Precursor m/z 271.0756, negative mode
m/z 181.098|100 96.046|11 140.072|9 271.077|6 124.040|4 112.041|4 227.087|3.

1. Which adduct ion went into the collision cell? [M-H]-
2. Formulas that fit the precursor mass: C11H16N2O4S (-0.7 ppm), C11H22ClFS2 (-2.5 ppm), C12H17O5P (+5.6 ppm); 39 CHNOPSFCl formulas within 10 ppm
3. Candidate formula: C11H16N2O4S
4. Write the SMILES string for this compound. CN1CC(C(=O)NC2(C(=O)O)CCSC2)CC1=O
5. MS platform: Bruker timsTOF Pro 2
6. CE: 20/40/60 eV combined
7. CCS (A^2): 165.6
